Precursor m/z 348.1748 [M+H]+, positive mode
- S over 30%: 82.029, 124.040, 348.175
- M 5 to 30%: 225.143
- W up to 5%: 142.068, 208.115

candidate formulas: C18H22F5N (+0.8 ppm), C13H20F3N7O (-1.8 ppm), C9H27FN7O2PS (+1.9 ppm), C18H25N3O2S (+2.2 ppm), C16H30NO3PS (-2.5 ppm); 51 CHNOPSFCl formulas within 10 ppm
formula: C18H25N3O2S
rdbe: 8
groups: amide; piperidine; thiazole
smiles: Cc1noc(C)c1C(=O)N1CCC(c2nc(C(C)(C)C)cs2)CC1
instrument: Bruker timsTOF Pro 2
collision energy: 20/40/60 eV combined
ccs: 180.1
